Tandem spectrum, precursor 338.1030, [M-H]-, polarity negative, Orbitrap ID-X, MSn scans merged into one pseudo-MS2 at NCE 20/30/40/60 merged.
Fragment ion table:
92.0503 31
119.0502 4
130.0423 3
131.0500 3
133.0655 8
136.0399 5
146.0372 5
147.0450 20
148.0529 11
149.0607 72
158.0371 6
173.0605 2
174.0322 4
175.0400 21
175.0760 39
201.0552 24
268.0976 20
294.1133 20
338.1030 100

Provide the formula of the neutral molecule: C19H17NO5
Structure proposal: O=C(O)c1ccc(NC(=O)C2CC2c2ccc3c(c2)OCCO3)cc1
